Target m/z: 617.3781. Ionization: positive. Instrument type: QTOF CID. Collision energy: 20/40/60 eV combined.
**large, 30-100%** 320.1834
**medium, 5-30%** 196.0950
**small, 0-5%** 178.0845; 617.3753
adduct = [2M+Na]+
neutral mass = 297.1940
formula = C16H27NO4
rdbe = 4
smiles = CC1CCCC(C(=O)N(CCC(=O)O)CC2CCCO2)C1
